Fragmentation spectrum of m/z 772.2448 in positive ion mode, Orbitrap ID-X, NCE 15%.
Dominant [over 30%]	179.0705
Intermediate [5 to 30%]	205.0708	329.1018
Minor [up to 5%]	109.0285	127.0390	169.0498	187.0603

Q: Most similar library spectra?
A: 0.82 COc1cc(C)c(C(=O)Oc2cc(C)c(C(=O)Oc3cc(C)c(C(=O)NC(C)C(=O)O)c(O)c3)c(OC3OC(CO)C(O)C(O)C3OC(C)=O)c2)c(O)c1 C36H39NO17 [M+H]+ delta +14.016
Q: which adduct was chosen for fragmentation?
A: [M+H]+
Q: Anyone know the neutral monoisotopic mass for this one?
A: 771.2374
Q: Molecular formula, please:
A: C37H41NO17
Q: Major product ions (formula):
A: 329.1018 C18H17O6+; 205.0708 C8H13O6+; 187.0603 C8H11O5+; 179.0705 C10H11O3+; 169.0498 C8H9O4+; 109.0285 C6H5O2+
Q: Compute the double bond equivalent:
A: 18
Q: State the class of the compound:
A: Tannins / Hydrolyzable tannins
Q: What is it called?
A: Amidepsine H
Q: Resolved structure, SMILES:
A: COc1cc(C)c(C(=O)Oc2cc(C)c(C(=O)Oc3cc(C)c(C(=O)NC(C)C(=O)O)c(O)c3)c(OC3OC(CO)C(O)C(O)C3OC(C)=O)c2)c(OC)c1
